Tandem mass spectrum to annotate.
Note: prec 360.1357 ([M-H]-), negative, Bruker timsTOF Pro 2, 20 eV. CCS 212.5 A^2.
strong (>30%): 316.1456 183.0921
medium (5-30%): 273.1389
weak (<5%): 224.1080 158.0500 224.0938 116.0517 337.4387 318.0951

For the [M-H]- case the neutral comes to 360.1357 + 1.0073 = 361.1430 Da.
10 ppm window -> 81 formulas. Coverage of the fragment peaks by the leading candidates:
C21H19N3O3 +0.9 ppm, 99%
C11H17F2N9O3 +2.0 ppm, 99%
C18H20FN3O4 -2.2 ppm, 99%
C19H24NO4P -3.7 ppm, 99%
C15H20N7O2P +3.8 ppm, 99%
Rather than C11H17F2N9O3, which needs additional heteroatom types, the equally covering C21H19N3O3 is selected (+0.9 ppm, RDBE 14).
Explaining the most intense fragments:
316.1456 C20H18N3O-, loss of carbon dioxide (CO2)
183.0921 C12H11N2-, loss of C9H7NO3
Each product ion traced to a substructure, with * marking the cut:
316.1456 *C(NC(=O)c1nn(-c2ccccc2)c2c1CCC2)c1ccccc1
183.0921 *c1nn(-c2ccccc2)c2c1CCC2
With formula C21H19N3O3, the structure that explains the spectrum is C(NC(=O)c1nn(-c2ccccc2)c2c1CCC2)(C(=O)O)c1ccccc1.
